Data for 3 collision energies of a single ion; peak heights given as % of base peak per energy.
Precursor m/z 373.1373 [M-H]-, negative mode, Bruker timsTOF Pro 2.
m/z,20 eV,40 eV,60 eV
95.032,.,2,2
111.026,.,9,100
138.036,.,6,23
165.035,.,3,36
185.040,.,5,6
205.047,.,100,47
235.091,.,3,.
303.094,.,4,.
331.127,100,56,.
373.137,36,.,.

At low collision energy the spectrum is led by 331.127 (C18H17F2N2O2-); at high energy, 111.026 (C6H4FO-) takes over.
Q: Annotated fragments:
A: 331.127 C18H17F2N2O2-, 205.047 C12H7F2O-, 165.035 C12H5O-, 138.036 C7H5FNO-, 111.026 C6H4FO-
Q: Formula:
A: C20H20F2N2O3
Q: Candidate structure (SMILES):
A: CC(=O)N1CCCC1C(=O)NCc1ccc(Oc2ccccc2F)c(F)c1
